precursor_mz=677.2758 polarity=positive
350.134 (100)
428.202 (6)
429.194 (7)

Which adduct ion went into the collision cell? [2M+Na]+. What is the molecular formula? C17H20F3NO2. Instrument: Bruker timsTOF Pro 2. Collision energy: 20 eV. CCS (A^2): 244.7.
